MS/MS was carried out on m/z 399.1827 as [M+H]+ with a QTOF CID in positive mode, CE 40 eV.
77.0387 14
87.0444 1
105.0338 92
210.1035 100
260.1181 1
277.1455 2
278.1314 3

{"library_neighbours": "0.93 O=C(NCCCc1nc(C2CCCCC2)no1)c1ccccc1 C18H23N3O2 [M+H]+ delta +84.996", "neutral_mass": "398.1743", "formula": "C24H22N4O2", "fragments": "210.1035 C13H12N3+; 105.0338 C7H5O+; 77.0387 C6H5+", "diagnostic_ions": "105.0338 = benzoyl; 77.0387 = phenyl", "smiles": "O=C(CCCNC(=O)c1ccccc1)Nc1ccccc1-c1nc2ccccc2[nH]1", "name": "N-[2-(1H-1,3-benzodiazol-2-yl)phenyl]-4-(phenylformamido)butanamide"}
